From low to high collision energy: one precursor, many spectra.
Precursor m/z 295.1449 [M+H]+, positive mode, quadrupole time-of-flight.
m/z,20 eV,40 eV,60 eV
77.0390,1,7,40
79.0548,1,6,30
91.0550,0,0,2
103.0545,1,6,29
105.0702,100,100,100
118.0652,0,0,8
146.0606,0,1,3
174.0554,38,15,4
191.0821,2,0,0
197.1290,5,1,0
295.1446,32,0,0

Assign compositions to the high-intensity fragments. 174.0554 C10H8NO2+, 105.0702 C8H9+, 103.0545 C8H7+, 79.0548 C6H7+, 77.0390 C6H5+. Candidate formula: C18H18N2O2. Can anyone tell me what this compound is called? N-[(4-methylphenyl)methyl]-2-oxo-1,2,3,4-tetrahydroquinoline-6-carboxamide. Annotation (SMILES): Cc1ccc(CNC(=O)c2ccc3c(c2)CCC(=O)N3)cc1.
